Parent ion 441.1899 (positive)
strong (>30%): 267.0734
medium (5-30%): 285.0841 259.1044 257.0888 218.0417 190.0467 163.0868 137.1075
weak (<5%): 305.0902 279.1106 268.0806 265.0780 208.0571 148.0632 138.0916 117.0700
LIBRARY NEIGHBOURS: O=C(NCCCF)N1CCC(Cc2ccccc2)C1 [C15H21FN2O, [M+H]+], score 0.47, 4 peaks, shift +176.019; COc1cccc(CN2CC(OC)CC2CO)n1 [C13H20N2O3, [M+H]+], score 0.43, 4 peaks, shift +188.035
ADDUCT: [M+H]+
FORMULA: C24H23F3N4O
PRECURSOR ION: C24H24F3N4O+
GROUPS: amide; benzene ring; pyridine; pyrrolidine; aryl fluoride
SMILES: CC(C)c1ccc(NC(=O)c2c(-c3cc(F)ccc3F)ccnc2N2CCC(F)C2)cn1
NAME: Nav1.1 activator 1
INSTRUMENT: Orbitrap ID-X
COLLISION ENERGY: NCE 60%
